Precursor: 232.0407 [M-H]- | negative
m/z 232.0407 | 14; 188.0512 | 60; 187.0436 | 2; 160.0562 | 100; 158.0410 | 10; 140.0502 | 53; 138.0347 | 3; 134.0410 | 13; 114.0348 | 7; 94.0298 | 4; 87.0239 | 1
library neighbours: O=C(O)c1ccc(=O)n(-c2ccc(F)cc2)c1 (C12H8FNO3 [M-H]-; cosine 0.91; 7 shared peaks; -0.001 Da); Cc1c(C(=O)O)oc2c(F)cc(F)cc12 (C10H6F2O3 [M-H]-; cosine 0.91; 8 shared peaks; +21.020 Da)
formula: C12H8FNO3
rdbe: 9
groups: carboxylic acid, benzene ring, pyridine, aryl fluoride
smiles: O=C(O)c1ccc(=O)n(-c2cccc(F)c2)c1
name: 1-(3-fluorophenyl)-6-oxo-1,6-dihydropyridine-3-carboxylic acid
instrument: Orbitrap ID-X, MSn scans merged into one pseudo-MS2
collision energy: stepped or merged NCE 15/20/40/60
